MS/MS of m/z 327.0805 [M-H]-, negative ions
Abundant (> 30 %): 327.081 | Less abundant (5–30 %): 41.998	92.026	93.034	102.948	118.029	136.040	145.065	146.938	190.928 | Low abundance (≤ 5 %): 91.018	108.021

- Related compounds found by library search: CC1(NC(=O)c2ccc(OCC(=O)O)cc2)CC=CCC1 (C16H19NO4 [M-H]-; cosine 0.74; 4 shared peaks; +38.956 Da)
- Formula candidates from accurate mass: C15H18FO5P (+0.6 ppm), C9H17F5N2O3S (-0.7 ppm), C17H16N2O3S (-1.2 ppm), C12H17ClN6OS (+1.4 ppm), C18H17O4P (+4.1 ppm); 41 CHNOPSFCl formulas within 5 ppm
- Elemental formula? C17H16N2O3S
- Precursor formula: C17H15N2O3S-
- Fragment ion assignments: 145.065 C10H9O-; 136.040 C7H6NO2-; 118.029 C7H4NO-; 93.034 C6H5O-; 92.026 C6H4O-; 41.998 CNO-
- 2D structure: O=C(NN=Cc1cccc(OC2CSC2)c1)c1ccccc1O
- Instrument: Orbitrap ID-X
- Energy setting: merged NCE 20/45/60
